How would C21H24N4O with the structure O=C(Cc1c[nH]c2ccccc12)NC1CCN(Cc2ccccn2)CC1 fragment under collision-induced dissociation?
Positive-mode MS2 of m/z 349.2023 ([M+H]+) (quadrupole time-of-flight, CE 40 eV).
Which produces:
(175.1232, 100) "C11H15N2+"
(121.0763, 79) "C7H9N2+"
(130.0653, 75) "C9H8N+"
(92.0499, 17) "C6H6N+"
(241.1339, 11) "C15H17N2O+"
(83.0734, 10) "C5H9N+"
(144.0811, 10) "C10H10N+"
(173.1075, 9) "C11H13N2+"
(192.1499, 8) "C11H18N3+"
(93.0572, 8) "C6H7N+"
(147.0929, 7) "C9H11N2+"
(132.0810, 7) "C9H10N+"
(158.0601, 6) "C10H8NO+"
(158.0968, 6) "C11H12N+"
(218.1291, 6) "C12H16N3O+"
(82.0655, 6) "C5H8N+"
(349.2025, 6) "C21H25N4O+"
(133.0775, 5) "C8H9N2+"
